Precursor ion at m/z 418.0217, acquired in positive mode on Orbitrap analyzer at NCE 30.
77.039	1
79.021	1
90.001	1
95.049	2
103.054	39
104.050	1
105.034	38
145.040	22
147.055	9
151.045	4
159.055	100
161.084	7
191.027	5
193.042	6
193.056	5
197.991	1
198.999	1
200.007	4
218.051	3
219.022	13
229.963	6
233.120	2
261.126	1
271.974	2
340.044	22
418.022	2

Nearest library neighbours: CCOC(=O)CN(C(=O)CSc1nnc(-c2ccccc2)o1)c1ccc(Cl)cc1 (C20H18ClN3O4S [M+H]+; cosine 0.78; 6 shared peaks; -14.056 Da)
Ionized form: [M+H]+
Anyone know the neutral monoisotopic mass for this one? 417.0147
Anyone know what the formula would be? C18H16BrN3O2S
Major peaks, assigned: 219.022 C10H7N2O2S+, 161.084 C10H11NO+, 103.054 C8H7+
Molecular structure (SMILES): Cc1cc(Br)cc(C)c1NC(=O)Cn1nc(-c2ccccc2)oc1=S
